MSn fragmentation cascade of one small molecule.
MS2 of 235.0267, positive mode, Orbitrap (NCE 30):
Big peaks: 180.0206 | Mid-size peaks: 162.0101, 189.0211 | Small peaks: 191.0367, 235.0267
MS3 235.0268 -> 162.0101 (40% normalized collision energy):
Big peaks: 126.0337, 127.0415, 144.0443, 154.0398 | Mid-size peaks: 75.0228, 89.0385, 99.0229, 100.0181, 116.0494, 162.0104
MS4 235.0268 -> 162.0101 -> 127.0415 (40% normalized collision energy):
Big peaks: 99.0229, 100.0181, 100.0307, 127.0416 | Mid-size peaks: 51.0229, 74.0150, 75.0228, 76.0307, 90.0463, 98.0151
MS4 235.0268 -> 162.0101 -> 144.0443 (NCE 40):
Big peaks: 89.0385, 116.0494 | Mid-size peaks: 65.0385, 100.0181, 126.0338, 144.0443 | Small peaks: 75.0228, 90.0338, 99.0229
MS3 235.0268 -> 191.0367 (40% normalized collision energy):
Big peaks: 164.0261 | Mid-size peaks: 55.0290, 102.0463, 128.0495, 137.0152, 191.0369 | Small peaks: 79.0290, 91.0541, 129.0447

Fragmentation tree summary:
C11H8ClN2O2+ -(CO2)-> C10H8ClN2+
{"adduct": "[M+H]+", "formula": "C11H7ClN2O2", "smiles": "O=C(O)c1cc(-c2ccccc2Cl)ncn1"}
